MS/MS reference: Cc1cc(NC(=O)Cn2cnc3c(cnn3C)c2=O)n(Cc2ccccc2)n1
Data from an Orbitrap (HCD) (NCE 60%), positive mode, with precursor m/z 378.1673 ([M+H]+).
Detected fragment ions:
65.0386 [42]
91.0542 [1000]
133.0510 [100]
151.0616 [118]
163.0617 [105]
181.0723 [124]
